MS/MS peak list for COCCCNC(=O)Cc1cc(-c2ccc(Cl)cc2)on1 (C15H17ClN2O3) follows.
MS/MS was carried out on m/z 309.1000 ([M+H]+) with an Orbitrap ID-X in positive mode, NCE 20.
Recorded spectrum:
strong (>30%): 277.074 [C14H14ClN2O2+]
medium (5-30%): 220.016 [C11H7ClNO2+] 249.043 [C12H10ClN2O2+]
weak (<5%): 259.063 [C14H12ClN2O+] 309.100 [C15H18ClN2O3+]
